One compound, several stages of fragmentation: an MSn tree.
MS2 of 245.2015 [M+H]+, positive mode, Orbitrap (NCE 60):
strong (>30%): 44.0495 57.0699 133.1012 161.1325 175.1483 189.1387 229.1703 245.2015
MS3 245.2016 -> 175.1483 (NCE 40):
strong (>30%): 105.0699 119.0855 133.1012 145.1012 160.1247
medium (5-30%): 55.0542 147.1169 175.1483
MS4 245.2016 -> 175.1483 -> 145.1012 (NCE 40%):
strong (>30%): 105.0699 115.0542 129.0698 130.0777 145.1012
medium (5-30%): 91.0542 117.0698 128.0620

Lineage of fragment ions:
C16H25N2+ -(C3H6N2)-> C13H19+ -(C2H6)-> C11H13+
FORMULA: C16H24N2
CLASS: Benzene and substituted derivatives / Phenylpropanes
SMILES: Cc1cc(C(C)(C)C)cc(C)c1CC1=NCCN1
NAME: xylometazoline
